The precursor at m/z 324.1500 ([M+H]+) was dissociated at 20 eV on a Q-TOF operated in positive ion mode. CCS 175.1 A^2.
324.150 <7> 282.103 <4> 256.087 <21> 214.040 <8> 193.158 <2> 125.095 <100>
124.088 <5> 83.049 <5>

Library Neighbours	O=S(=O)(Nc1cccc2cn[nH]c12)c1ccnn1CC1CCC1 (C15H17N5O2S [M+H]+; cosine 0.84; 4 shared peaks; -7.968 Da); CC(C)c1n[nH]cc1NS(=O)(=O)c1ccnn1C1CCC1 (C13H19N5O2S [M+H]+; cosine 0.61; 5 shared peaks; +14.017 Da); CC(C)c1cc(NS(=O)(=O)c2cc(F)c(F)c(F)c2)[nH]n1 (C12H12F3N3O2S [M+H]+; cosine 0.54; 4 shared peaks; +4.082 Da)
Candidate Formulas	C12H26N3O3PS (-1.6 ppm), C14H21N5O2S (+3.5 ppm), C13H23ClF5N (-3.7 ppm); 36 CHNOPSFCl formulas within 10 ppm
Formula	C14H21N5O2S
Smiles	CC(C)n1cc(NS(=O)(=O)c2ccnn2CC2CCC2)cn1
